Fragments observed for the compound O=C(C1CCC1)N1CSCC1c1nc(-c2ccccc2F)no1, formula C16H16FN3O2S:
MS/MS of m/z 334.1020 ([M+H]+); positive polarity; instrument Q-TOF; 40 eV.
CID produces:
(83.0501,24), (88.0226,100),
(137.0515,85), (149.0522,5),
(162.0105,7), (163.0155,8),
(164.0086,18), (165.0471,16)
CCS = 172.8
